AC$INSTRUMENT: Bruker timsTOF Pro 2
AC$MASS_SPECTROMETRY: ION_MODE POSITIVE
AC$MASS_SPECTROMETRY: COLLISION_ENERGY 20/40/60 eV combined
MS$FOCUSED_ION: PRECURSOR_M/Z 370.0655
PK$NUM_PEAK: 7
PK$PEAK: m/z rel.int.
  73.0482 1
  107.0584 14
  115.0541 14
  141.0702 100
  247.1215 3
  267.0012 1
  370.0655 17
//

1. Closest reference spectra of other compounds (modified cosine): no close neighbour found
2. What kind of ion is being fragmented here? [M+Na]+
3. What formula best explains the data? C16H17N3O2S2
4. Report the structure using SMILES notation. CCCNc1nnc(S(=O)(=O)Cc2cccc3ccccc23)s1
